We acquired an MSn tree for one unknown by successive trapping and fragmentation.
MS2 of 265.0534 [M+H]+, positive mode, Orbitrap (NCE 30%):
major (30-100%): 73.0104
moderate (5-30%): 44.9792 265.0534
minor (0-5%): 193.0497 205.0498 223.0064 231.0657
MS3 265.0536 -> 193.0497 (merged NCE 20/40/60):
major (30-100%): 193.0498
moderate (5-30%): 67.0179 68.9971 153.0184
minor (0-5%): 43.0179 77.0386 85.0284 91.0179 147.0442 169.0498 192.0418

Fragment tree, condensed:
C13H13O4S+ -(C3H4S)-> C10H9O4+
Question: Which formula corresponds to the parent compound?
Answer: C13H12O4S
Question: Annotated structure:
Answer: Cc1cc(=O)c2c(O)cc(OCC3CS3)cc2o1
Question: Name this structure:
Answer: HSP27 inhibitor J2
